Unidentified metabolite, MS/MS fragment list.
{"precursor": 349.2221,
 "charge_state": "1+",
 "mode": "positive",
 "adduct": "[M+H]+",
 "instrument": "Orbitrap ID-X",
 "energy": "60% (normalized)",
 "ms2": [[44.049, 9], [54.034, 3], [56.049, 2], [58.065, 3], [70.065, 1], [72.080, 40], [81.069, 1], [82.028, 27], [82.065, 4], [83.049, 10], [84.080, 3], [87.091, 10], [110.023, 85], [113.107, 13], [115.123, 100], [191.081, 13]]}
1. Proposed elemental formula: C18H28N4O3
2. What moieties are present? amide, tertiary amine, piperidine, piperazine
3. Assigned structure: CCN1CCN(C(=O)CC2CCN(C(=O)c3ocnc3C)CC2)CC1
